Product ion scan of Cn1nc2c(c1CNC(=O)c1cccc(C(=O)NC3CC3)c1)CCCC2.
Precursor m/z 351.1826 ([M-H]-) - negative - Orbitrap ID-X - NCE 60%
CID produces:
**>30%** 41.9981 [CNO-]
**5-30%** 54.0346 [C3H4N-]; 120.0448; 135.0922 [C8H11N2-]; 160.0761 [C10H10NO-]
